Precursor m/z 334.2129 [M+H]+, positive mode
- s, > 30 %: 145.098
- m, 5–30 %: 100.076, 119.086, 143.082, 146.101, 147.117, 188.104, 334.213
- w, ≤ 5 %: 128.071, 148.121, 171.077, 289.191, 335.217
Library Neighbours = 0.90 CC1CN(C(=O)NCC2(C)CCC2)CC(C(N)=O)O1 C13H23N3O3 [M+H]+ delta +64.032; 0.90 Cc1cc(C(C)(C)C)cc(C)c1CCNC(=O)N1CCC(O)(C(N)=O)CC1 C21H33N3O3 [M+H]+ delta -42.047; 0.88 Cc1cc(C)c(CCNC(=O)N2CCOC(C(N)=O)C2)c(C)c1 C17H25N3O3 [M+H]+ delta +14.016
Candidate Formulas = C18H27N3O3 (+1.1 ppm), C13H27F4N3O2 (+5.1 ppm), C11H24FN9O2 (+5.8 ppm), C18H27F4N (-7.0 ppm), C15H31N3O3S (-9.0 ppm); 17 CHNOPSFCl formulas within 10 ppm
Formula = C18H27N3O3
Precursor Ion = C18H28N3O3+
Fragments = 147.117 C11H15+; 145.098 C6H13N2O2+; 100.076 C5H10NO+
Diagnostic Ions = 100.076 = methylene-morpholinium
Smiles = Cc1cc(C)cc(CC(C)NC(=O)N2CC(C)OC(C(N)=O)C2)c1
Instrument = Bruker timsTOF Pro 2
Collision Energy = 20 eV
Ccs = 175.4
